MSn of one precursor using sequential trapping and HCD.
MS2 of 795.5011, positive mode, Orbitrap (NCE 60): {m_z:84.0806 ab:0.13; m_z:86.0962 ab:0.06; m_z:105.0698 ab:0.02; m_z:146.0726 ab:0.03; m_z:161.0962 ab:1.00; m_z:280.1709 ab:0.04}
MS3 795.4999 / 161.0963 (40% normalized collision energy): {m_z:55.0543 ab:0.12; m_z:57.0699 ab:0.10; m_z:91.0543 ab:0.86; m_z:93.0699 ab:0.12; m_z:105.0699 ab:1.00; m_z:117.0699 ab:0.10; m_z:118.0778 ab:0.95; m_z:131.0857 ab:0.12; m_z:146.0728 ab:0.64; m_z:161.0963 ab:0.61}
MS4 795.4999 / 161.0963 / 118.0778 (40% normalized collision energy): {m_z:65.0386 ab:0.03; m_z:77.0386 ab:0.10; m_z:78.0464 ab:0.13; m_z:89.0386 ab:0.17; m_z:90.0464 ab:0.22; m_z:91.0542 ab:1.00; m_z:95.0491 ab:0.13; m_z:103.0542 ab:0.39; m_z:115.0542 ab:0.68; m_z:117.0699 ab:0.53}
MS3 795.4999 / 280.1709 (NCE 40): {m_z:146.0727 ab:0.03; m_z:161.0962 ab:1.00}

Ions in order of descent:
C43H67N6O8+, minus C32H54N6O7 gives C11H13O+, minus C2H3O gives C9H10+
C43H67N6O8+, minus C24H45N5O7 gives C19H22NO+
Question: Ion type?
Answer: [M+H]+
Question: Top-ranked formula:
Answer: C43H66N6O8
Question: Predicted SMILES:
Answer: CCN(CC)CCCCC(NC(=O)C(CC(C)C)NC(=O)C(C)NC(=O)C(Cc1ccccc1)NC(=O)c1ccc(C(C)(C)C)cc1)C(=O)NC(CO)C(=O)OC
